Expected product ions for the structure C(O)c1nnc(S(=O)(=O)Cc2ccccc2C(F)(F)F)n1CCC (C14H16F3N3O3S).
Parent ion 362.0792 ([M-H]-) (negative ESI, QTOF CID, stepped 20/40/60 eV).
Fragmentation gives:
m/z Intensität Zuordnung
68.995 12 CF3-
112.986 100
144.022 3
145.027 44 C7H4F3-
159.042 5 C8H6F3-
184.036 2
220.989 18 C8H4F3O2S-
247.998 5
332.068 47 C13H13F3N3O2S-
362.080 31 C14H15F3N3O3S-
